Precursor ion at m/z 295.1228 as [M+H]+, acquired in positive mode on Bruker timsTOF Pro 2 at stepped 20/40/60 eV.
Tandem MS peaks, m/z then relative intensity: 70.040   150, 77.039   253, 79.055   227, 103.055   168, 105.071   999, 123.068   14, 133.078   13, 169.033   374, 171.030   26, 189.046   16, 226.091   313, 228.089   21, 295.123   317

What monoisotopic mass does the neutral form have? 294.1150. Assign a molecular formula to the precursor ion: C13H19N4O2S+. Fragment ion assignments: 226.091 C11H16NO2S+; 169.033 C8H9O2S+; 105.071 C8H9+; 103.055 C8H7+; 77.039 C6H5+; 70.040 C2H4N3+. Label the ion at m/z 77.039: C6H5+. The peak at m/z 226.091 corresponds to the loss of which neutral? C2H3N3. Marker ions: 77.039 = phenyl. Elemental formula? C13H18N4O2S. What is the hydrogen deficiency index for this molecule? 7. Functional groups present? sulfonamide; benzene ring. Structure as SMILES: Cc1ccc(S(=O)(=O)NC(C)Cn2cncn2)c(C)c1.
